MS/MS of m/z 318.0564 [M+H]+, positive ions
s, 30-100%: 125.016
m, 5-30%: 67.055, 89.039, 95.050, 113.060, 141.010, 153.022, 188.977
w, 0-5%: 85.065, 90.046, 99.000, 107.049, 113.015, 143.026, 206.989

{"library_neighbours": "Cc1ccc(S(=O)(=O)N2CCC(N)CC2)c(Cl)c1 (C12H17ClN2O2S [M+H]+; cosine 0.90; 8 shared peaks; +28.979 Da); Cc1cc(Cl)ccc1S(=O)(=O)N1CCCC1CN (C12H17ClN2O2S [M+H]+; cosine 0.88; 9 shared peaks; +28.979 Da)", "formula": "C13H16ClNO4S", "diagnostic_ions": "125.016 = chlorobenzyl", "rdbe": "6", "smiles": "C=C(C)CC(NS(=O)(=O)c1ccc(C)cc1Cl)C(=O)O", "instrument": "Bruker timsTOF Pro 2", "collision_energy": "40 eV", "ccs": "165.7"}
